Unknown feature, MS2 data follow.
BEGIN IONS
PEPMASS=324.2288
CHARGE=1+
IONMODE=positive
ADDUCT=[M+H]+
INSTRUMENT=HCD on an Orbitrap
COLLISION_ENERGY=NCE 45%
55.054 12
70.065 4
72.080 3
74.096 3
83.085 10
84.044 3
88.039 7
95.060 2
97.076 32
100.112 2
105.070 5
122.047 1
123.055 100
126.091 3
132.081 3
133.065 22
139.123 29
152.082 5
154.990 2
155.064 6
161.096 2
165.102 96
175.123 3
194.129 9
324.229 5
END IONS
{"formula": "C17H29N3O3", "smiles": "C(=O)(NCC(CC)(CC)C(=O)OC)c1c(C)nn(CCC)c1C"}
